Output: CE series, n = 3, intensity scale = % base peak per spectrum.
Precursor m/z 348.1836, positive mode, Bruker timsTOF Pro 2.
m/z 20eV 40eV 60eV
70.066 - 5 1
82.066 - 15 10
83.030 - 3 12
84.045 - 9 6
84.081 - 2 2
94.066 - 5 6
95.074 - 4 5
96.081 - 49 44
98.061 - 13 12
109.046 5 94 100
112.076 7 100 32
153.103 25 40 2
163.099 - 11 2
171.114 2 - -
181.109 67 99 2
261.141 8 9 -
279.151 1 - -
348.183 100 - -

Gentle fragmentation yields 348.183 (C17H23FN5O2+) as the main ion, while stronger fragmentation makes 109.046 (C7H6F+) the main ion.
1. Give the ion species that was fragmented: [M+H]+
2. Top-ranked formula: C17H22FN5O2
3. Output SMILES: CN(Cc1ccc(F)cc1)C(=O)CN1CCC(O)(Cn2ccnn2)C1
4. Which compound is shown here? N-[(4-fluorophenyl)methyl]-2-{3-hydroxy-3-[(1H-1,2,3-triazol-1-yl)methyl]pyrrolidin-1-yl}-N-methylacetamide
